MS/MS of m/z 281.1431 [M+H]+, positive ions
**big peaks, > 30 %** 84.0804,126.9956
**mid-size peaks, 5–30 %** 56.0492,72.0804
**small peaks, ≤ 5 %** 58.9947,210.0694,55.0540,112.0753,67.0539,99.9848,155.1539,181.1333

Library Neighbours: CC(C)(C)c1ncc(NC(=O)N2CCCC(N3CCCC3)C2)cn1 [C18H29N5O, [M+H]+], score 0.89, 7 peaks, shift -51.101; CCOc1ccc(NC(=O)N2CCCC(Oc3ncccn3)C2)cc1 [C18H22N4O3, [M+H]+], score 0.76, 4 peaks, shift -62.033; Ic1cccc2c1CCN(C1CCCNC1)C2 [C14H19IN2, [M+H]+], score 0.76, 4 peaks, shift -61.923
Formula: C13H20N4OS
Rdbe: 6
Smiles: O=C(Nc1nccs1)N1CCCC1CN1CCCC1
Instrument: Orbitrap ID-X
Collision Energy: NCE 60%
